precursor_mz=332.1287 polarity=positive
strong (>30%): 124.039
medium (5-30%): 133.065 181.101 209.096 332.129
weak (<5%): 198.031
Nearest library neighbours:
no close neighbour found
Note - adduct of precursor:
[M+H]+
Which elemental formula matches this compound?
C21H17NO3
Moieties:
ester; ketone; benzene ring; pyridine
Canonical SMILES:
Cc1ccc(C(=O)C(OC(=O)c2ccncc2)c2ccccc2)cc1
MS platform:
Orbitrap ID-X
Collision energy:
NCE 30%
